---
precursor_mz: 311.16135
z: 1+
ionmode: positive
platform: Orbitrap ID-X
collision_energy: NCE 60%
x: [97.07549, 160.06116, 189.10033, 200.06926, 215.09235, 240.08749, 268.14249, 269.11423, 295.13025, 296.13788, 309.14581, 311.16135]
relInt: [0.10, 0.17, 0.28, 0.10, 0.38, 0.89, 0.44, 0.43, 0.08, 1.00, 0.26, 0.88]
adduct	[M+H]+
candidate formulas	C16H18N6O (-0.4 ppm), C13H27FN2OS2 (-2.6 ppm), C14H28FO2PS (+2.9 ppm), C13H24F2N2O2S (+4.6 ppm); 18 CHNOPSFCl formulas within 5 ppm
formula	C16H18N6O
precursor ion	C16H19N6O+
fragments	296.13788 C15H16N6O+, 269.11423 C13H13N6O+, 240.08749 C12H10N5O+, 189.10033 C9H11N5+, 160.06116 C7H6N5+
smiles	c1(OC)ccc(Nc2nc(N3CCCC3)nc3[nH]ncc23)cc1
name	N-(4-methoxyphenyl)-6-(pyrrolidin-1-yl)-1H-pyrazolo[3,4-d]pyrimidin-4-amine
